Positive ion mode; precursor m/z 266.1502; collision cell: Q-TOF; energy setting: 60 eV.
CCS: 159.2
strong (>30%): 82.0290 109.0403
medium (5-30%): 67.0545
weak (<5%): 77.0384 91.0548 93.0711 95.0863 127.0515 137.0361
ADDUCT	[M+H]+
FORMULA	C13H19N3O3
NAME	N-{[(1S,2R)-2-hydroxycyclohexyl]methyl}-5-methoxypyrimidine-2-carboxamide
SMILES	C1(O)CCCCC1CNC(=O)c1ncc(OC)cn1
